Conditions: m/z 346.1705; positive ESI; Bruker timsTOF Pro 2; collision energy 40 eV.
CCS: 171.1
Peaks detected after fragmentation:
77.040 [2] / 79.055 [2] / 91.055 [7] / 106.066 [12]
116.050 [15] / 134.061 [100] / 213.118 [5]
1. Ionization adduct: [M+H]+
2. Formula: C17H23N5OS
3. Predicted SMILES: CCc1nsc(N2CCCN(C(=O)c3ccccc3NC)CC2)n1
